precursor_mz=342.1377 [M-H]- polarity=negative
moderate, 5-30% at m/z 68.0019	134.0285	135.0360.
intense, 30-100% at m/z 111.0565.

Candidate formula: C17H18FN5O2
Fragment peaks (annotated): 135.0360 C7H4FN2-, 134.0285 C7H3FN2-, 111.0565 C5H7N2O-, 68.0019 C2N2O-
Structure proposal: CC(C)c1nc(C2CCCN2C(=O)c2cc(F)cc3[nH]cnc23)no1
Instrument: Bruker timsTOF Pro 2
Which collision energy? 60 eV
Collision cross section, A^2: 180.7
